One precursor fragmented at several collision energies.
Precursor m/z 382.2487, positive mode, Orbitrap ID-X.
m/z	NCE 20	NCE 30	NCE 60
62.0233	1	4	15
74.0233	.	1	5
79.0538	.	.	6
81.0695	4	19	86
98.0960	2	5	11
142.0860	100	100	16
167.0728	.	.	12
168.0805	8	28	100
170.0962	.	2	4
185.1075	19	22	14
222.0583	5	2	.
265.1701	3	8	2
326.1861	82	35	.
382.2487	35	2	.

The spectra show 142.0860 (C7H12NO2+) as the strongest signal at low energy, with 168.0805 (C12H10N+) taking its place at high energy.
ADDUCT	[M+H]+
FRAGMENTS	326.1861 C19H24N3O2+, 185.1075 C12H13N2+, 168.0805 C12H10N+, 167.0728 C12H9N+, 142.0860 C7H12NO2+, 98.0960 C6H12N+, 81.0695 C6H9+, 62.0233 CH4NO2+
FORMULA	C23H31N3O2
NAME	tert-Butyl ((1r,4r)-4-((3-(pyridin-4-yl)benzyl)amino)cyclohexyl)carbamate
SMILES	CC(C)(C)OC(=O)NC1CCC(NCc2cccc(-c3ccncc3)c2)CC1
